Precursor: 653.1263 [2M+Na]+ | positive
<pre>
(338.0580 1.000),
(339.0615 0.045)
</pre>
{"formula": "C15H13N3O3S", "instrument": "Bruker timsTOF Pro 2", "collision_energy": "20 eV", "ccs": "242.5"}
